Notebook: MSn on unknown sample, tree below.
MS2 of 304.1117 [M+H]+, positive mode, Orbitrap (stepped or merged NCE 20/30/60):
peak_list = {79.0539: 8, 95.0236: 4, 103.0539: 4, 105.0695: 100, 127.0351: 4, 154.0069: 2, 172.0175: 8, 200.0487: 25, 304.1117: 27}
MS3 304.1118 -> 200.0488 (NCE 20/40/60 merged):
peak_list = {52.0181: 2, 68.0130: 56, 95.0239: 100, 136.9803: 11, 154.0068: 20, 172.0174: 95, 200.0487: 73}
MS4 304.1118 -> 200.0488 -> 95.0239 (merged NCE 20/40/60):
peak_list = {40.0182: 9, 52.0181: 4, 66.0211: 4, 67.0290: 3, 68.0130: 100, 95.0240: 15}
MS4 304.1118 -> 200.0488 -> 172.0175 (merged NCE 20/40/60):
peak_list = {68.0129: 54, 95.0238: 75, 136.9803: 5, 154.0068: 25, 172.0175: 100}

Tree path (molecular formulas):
C15H18N3O2S+ -(C8H8)-> C7H10N3O2S+ -(C2H4)-> C5H6N3O2S+
Formula	C15H17N3O2S
Smiles	CCOC(=O)c1cnc(SCc2ccc(C)cc2)nc1N
